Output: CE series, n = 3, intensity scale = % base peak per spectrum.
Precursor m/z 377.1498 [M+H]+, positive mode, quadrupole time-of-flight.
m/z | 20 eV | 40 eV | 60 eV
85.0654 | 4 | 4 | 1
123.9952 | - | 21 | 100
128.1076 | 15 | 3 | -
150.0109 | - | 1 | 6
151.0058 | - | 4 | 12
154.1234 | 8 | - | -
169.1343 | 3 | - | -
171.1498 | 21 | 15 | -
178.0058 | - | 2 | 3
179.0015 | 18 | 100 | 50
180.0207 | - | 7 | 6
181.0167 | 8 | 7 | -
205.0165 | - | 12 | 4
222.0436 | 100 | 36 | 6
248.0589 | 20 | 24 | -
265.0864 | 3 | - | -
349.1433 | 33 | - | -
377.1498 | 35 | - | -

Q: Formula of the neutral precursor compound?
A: C17H21ClN6O2
Q: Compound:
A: 1-[5-chloro-2-(1H-1,2,3,4-tetrazol-1-yl)benzoyl]-4-[(oxolan-2-yl)methyl]piperazine
Q: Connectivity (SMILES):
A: n1(-c2ccc(Cl)cc2C(=O)N2CCN(CC3CCCO3)CC2)cnnn1
